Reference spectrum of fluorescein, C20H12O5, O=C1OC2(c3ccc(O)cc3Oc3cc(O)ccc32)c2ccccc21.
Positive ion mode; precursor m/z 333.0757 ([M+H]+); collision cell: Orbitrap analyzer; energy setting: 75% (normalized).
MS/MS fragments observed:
287.0706=100.0 C19H11O3+; 231.0807=74.4; 202.0779=67.9; 215.0859=44.1; 259.0755=42.7 C18H11O2+; 289.0864=42.6 C19H13O3+; 271.0758=41.0 C19H11O2+; 203.0857=39.0
